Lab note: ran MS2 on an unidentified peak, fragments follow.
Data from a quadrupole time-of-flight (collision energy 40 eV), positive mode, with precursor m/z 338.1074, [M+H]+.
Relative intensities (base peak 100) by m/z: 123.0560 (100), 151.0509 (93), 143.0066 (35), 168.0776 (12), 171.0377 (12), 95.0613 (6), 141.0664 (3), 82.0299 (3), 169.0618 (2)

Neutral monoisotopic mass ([M+H]+): 338.1074 - 1.0073 = 337.1001 Da
Formula: C16H17ClFN3O2, +2.3 ppm, RDBE 9 (one of 74 candidates at 10 ppm).
Annotated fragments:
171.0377 C9H9ClF+, loss of C7H9N3O2
168.0776 C7H10N3O2+, loss of C9H8ClF
151.0509 C7H7N2O2+, loss of C9H11ClFN
Fragment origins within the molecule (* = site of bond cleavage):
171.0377 *C(C)(C)c1cccc(Cl)c1F
168.0776 *NC(=O)c1nc(C)c(C)[nH]c1=O
151.0509 *C(=O)c1nc(C)c(C)[nH]c1=O
Confirmed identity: N-[2-(3-chloro-2-fluorophenyl)propan-2-yl]-5,6-dimethyl-3-oxo-3,4-dihydropyrazine-2-carboxamide, C16H17ClFN3O2, Cc1nc(C(=O)NC(C)(C)c2cccc(Cl)c2F)c(=O)[nH]c1C
